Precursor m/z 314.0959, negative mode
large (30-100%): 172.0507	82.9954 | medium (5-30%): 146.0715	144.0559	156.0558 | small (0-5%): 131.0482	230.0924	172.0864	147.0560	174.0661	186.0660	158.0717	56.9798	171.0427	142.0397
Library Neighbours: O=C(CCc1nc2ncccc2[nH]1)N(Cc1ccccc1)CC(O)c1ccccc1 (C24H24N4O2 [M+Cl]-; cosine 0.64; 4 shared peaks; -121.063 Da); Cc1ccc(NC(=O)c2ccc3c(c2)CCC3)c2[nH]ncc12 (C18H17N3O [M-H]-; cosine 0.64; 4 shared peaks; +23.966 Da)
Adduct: [M-H]-
Formula: C16H17N3O2S
Groups: ketone; alcohol; benzene ring; thiophene; imidazole
Smiles: C(CO)CNc1nc2ccccc2n1CC(=O)c1cccs1
Instrument: Orbitrap ID-X
Collision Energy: NCE 60%
